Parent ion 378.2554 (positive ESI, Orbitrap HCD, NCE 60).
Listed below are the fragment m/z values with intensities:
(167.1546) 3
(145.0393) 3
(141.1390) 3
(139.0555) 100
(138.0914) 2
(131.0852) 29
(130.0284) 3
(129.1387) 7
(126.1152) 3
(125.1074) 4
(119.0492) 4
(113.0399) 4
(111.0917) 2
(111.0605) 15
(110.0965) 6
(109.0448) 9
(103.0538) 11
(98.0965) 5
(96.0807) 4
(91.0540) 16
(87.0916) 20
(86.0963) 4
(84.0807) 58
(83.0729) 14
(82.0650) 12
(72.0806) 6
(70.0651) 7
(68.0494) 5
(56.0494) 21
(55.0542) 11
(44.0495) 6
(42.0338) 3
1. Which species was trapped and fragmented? [M+H]+
2. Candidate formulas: C21H32FN3O2 (+0.7 ppm), C23H36ClNO (-1.1 ppm), C19H37FNO3P (-3.7 ppm), C24H31N3O (+3.7 ppm), C16H32F5N3O (+4.2 ppm); 13 CHNOPSFCl formulas within 5 ppm
3. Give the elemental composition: C21H32FN3O2
4. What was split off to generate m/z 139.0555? C13H25N3O
5. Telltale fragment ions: 109.0448 = fluorobenzyl; 84.0807 = tetrahydropyridinium (piperidine type)
6. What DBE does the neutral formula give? 7
7. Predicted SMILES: CC(Oc1cccc(F)c1)C(=O)N1CCC(N2CCN(C(C)C)CC2)CC1
